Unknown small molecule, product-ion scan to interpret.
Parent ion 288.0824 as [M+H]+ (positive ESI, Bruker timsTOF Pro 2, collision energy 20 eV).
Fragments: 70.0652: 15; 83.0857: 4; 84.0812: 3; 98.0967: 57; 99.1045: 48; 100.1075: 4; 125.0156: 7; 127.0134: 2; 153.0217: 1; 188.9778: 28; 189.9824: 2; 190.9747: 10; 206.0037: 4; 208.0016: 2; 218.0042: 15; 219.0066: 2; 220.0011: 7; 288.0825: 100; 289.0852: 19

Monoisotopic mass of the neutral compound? 287.0747. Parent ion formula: C13H19ClNO2S+. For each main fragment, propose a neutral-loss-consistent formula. 218.0042 C8H9ClNO2S+; 188.9778 C7H6ClO2S+; 99.1045 C6H13N+; 98.0967 C6H12N+; 70.0652 C4H8N+. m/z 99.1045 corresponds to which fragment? C6H13N+. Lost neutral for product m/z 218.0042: C5H10. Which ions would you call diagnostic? 125.0156 = chlorobenzyl. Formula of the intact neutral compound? C13H18ClNO2S. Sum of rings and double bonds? 5. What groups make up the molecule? sulfonamide; benzene ring; aryl chloride. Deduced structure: Cc1cc(S(=O)(=O)N2CCCCCC2)ccc1Cl.
